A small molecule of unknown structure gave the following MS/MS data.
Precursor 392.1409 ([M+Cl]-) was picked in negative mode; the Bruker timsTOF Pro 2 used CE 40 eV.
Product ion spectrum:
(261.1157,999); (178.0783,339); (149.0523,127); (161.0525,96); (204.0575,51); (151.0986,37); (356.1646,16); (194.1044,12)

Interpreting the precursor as [M+Cl]- gives M = 392.1409 - 34.9694, i.e. 357.1715 Da.
Q: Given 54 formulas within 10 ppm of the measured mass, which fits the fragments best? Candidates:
C17H20FN7O +0.5 ppm, 100%
C17H28NO5P +2.8 ppm, 97%
C12H23N9O2S +5.5 ppm, 100%
Product-ion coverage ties C17H20FN7O with C12H23N9O2S; formula assigned as C17H20FN7O (+0.5 ppm, RDBE 11).
Can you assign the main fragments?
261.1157 C13H14FN4O-, loss of C4H6ClN3
204.0575 C10H7FN3O-, loss of C7H13ClN4
178.0783 C9H9FN3-, loss of C8H11ClN4O
161.0525 C9H6FN2-, loss of C8H14ClN5O
151.0986 C7H11N4-, loss of C10H9ClFN3O
149.0523 C8H6FN2-, loss of C9H14ClN5O
It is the C17H20FN7O compound drawn as Cc1nnc2n1CC(C(=O)NCCc1nc3cc(F)ccc3[nH]1)N(C)C2.
